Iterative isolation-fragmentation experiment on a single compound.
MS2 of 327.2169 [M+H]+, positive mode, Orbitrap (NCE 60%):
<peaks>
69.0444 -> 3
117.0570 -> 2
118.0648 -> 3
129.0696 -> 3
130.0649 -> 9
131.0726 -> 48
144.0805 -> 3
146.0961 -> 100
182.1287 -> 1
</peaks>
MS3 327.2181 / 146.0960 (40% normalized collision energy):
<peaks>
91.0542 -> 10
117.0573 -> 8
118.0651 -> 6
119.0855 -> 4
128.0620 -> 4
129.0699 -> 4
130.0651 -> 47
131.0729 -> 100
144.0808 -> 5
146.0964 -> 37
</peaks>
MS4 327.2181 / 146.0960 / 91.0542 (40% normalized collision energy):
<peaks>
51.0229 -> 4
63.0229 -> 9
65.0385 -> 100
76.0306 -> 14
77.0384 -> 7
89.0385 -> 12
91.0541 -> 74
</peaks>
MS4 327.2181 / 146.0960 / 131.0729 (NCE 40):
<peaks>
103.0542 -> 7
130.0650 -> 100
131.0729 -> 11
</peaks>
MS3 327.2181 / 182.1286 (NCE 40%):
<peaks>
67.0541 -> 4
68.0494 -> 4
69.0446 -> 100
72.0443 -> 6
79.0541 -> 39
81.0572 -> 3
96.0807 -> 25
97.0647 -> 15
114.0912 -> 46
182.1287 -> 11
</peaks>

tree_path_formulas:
C19H27N4O+, minus C9H15N3O gives C10H12N+, minus C3H5N gives C7H7+
C19H27N4O+, minus C9H15N3O gives C10H12N+, minus CH3 gives C9H9N+
C19H27N4O+, minus C10H11N gives C9H16N3O+
{"formula": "C19H26N4O", "smiles": "OC1CC(Cn2ccnc2)CC1NCc1cccc2c1NCCC2", "name": "rac-(1R,2R)-4-[(1H-imidazol-1-yl)methyl]-2-{[(1,2,3,4-tetrahydroquinolin-8-yl)methyl]amino}cyclopentan-1-ol"}
